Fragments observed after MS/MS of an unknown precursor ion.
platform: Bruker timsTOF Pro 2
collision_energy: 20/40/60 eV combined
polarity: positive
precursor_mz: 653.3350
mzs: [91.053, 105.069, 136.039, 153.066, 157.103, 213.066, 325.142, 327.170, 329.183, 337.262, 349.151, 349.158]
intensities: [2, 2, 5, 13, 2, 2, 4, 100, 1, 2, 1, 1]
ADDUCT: [2M+H]+
FORMULA: C19H22N2O3
SMILES: Cn1ccc(C(=O)NCC2(c3ccccc3)CCOCC2)cc1=O
